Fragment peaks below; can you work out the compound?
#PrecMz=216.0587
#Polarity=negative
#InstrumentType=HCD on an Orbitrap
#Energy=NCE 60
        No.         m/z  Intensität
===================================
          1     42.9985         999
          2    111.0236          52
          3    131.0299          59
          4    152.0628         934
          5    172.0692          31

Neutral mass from [M-H]-: 216.0587 + 1.0073 = 217.0660 Da.
Of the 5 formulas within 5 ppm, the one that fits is C8H9F2N3O2 (-1.4 ppm, RDBE 5).
Here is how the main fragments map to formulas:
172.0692 C7H8F2N3-, loss of carbon dioxide (CO2)
152.0628 C7H7FN3-, loss of CHFO2
131.0299 C4H3F2N3-, loss of C4H5O2
111.0236 C4H2FN3-, loss of C4H6FO2
Possible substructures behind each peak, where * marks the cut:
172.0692 *C1CCc2nnc(C(F)F)n2C1
Hence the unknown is O=C(O)C1CCc2nnc(C(F)F)n2C1, corresponding to C8H9F2N3O2.
